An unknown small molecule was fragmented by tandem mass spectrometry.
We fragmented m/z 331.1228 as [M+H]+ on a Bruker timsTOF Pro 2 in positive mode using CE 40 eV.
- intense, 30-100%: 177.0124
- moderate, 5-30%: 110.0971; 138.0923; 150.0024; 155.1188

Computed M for [M+H]+: 331.1228 - 1.0073 = 330.1155
10 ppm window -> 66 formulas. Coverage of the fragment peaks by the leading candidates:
C9H18N10S2 -0.6 ppm, 100%
C10H17F3N4O5 +1.3 ppm, 100%
C16H18N4O2S +1.4 ppm, 100%
C11H19ClN8S +4.0 ppm, 100%
C13H16F2N4O4 +4.7 ppm, 100%
C9H18N10S2 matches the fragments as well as C16H18N4O2S; still, the formula is C16H18N4O2S (+1.4 ppm, RDBE 10).
Main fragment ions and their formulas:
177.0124 C8H5N2OS+, loss of C8H14N2O
155.1188 C8H15N2O+, loss of C8H4N2OS
138.0923 C8H12NO+, loss of C8H7N3OS
110.0971 C7H12N+, loss of C9H7N3O2S
Give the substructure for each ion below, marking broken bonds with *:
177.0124 *C(=O)c1c[nH]nc1-c1ccsc1
155.1188 *N1CC2CCCC2(C(N)=O)C1
110.0971 *N1CC2CCCC2(*)C1
All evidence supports C16H18N4O2S with the connectivity NC(=O)C12CCCC1CN(C(=O)c1c[nH]nc1-c1ccsc1)C2.
